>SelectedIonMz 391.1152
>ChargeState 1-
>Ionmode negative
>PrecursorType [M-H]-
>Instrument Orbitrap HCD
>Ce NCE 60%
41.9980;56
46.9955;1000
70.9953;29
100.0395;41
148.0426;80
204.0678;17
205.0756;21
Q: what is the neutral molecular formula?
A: C19H24N2O3S2
Q: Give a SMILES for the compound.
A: CSCCC(NC(=O)Cc1csc(-c2ccc(C(C)C)cc2)n1)C(=O)O
